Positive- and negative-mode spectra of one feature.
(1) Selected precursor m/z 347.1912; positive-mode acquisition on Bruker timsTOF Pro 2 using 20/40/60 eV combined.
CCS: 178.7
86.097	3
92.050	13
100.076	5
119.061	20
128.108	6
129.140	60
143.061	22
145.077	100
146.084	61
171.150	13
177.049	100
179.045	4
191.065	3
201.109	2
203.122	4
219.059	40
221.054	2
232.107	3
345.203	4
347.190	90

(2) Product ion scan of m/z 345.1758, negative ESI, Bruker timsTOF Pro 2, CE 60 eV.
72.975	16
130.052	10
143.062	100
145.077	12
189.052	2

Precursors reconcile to 346.1839 from 347.1912 as [M+H]+; 346.1831 from 345.1758 as [M-H]-.
Formula: C18H26N4OS
Fragments: from the [M-H]- precursor, 145.077 C9H9N2-; 143.062 C9H7N2-; 130.052 C8H6N2-; 72.975 C2HOS-
Smiles: CCN1CCCN(C(=O)CSC(C)c2nc3ccccc3[nH]2)CC1
